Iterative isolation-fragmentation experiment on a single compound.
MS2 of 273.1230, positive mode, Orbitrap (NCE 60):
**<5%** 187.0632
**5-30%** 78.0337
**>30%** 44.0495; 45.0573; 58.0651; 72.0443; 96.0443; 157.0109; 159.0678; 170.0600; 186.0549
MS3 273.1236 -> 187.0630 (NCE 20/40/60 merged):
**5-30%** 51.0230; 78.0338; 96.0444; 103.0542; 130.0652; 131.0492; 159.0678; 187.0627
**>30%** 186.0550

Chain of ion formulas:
C15H17N2O3+ -(C4H8NO)-> C11H9NO2+
Adduct	[M+H]+
Formula	C15H16N2O3
Smiles	CN(C)C(=O)COc1ccc(Oc2ccccn2)cc1
